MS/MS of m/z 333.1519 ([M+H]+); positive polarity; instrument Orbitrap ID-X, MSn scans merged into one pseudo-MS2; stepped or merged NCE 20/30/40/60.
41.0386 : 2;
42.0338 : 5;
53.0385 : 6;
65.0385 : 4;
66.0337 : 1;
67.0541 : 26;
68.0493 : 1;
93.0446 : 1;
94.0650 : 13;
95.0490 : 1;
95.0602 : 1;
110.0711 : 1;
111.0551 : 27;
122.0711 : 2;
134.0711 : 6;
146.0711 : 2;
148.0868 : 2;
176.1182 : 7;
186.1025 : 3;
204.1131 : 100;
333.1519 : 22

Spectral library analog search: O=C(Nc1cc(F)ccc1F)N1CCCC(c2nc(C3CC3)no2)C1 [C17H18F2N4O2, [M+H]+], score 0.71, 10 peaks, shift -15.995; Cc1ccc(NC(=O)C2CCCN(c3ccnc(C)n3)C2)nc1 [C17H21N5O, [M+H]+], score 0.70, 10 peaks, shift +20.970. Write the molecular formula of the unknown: C17H18F2N4O. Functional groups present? amide, benzene ring, piperidine, aryl fluoride. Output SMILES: Cc1ccc(N2CCCC(C(=O)Nc3ccc(F)cc3F)C2)nn1. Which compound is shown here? N-(2,4-difluorophenyl)-1-(6-methylpyridazin-3-yl)piperidine-3-carboxamide.
